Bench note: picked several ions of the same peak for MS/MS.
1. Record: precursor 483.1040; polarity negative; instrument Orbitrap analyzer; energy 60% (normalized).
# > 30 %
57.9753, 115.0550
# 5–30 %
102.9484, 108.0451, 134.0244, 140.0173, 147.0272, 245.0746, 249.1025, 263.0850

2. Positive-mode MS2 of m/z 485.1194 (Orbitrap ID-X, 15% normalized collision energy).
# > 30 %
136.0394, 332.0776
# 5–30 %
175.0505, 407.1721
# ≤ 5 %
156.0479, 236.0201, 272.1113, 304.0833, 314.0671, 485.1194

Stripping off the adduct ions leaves 484.1113 from 483.1040 as [M-H]-; 484.1121 from 485.1194 as [M+H]+.
formula: C24H24N2O5S2
fragments: from the [M+H]+ precursor, 332.0776 C17H18NO2S2+; 304.0833 C16H18NOS2+; 136.0394 C7H6NO2+
class: Benzoic acids and derivatives
smiles: Cc1ccc(C=C2SC(=S)N(CCCCCC(=O)Nc3ccc(C(=O)O)c(O)c3)C2=O)cc1
